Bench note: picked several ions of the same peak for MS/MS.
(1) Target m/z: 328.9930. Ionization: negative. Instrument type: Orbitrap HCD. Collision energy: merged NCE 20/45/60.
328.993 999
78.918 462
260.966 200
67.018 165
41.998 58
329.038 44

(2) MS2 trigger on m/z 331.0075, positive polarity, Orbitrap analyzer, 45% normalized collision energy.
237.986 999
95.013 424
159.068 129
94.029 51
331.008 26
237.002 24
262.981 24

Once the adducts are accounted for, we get 330.0003 from 328.9930 as [M-H]-, 330.0002 from 331.0075 as [M+H]+.
Question: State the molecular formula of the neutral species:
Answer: C15H11BrN2O2
Question: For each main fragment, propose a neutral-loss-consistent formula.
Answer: from the [M-H]- precursor, 260.966 C11H6BrN2O-; 78.918 Br-; 67.018 C4H3O-; 41.998 CNO-
Question: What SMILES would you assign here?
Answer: Cc1cc(NC(=O)c2ccco2)c2cc(Br)ccc2n1
